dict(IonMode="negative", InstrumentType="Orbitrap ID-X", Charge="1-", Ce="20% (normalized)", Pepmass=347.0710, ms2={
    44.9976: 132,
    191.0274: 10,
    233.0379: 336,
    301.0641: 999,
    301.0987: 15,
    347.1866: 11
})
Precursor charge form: [M+HCOO]-
Molecular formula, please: C15H14N2O3S
Hydrogen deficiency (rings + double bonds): 10
Which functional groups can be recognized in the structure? amide; alcohol; benzene ring; furan; thiazole
Which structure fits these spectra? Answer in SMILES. CC(O)(CNC(=O)c1ccc2ncsc2c1)c1ccco1
